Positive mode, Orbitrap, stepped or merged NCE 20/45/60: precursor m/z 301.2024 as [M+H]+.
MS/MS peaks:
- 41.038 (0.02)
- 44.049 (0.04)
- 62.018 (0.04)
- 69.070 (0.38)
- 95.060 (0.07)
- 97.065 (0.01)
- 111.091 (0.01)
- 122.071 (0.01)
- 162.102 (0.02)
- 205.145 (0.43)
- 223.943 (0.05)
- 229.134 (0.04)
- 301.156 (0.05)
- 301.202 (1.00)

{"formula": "C17H24N4O", "smiles": "Cc1cc(N2CC3CN(C(=O)C4CCCC4)CC3C2)ncn1"}
